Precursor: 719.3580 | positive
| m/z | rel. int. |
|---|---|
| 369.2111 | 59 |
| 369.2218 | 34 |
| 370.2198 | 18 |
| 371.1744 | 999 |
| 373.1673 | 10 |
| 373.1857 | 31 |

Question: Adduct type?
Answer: [2M+Na]+
Question: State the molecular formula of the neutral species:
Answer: C22H24N2O2
Question: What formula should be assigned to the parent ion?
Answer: C44H48N4NaO4+
Question: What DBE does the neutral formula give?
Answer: 12
Question: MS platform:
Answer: Bruker timsTOF Pro 2
Question: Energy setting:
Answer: 60 eV
Question: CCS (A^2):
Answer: 265.3
